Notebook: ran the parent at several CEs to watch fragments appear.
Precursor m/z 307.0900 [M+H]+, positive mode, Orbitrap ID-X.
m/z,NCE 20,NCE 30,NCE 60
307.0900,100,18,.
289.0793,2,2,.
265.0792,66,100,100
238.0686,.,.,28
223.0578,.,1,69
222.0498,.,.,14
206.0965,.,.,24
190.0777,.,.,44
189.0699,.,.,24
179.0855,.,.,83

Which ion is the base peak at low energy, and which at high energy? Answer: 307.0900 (C18H15N2OS+) and 265.0792 (C16H13N2S+), respectively.
Question: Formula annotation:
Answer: C18H14N2OS
Question: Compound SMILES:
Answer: CC(=O)Nc1nc(-c2ccc3c(c2)Cc2ccccc2-3)cs1
